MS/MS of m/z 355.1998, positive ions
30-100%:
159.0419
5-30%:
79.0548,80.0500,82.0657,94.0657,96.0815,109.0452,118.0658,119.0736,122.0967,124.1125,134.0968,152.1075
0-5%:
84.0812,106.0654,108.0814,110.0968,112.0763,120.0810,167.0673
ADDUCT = [M+H]+
CANDIDATE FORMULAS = C19H25F3N2O (+1.8 ppm), C16H27ClN6O (-2.7 ppm), C12H28FN6O3P (-5.4 ppm), C17H33ClFO2P (+9.7 ppm), C15H30O9 (+10.0 ppm); 43 CHNOPSFCl formulas within 10 ppm
FORMULA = C19H25F3N2O
RDBE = 7
SMILES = C1CC1N1CCC(C(=O)NCC(C)c2ccc(C(F)(F)F)cc2)CC1
INSTRUMENT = Bruker timsTOF Pro 2
COLLISION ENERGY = 60 eV
CCS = 176.6
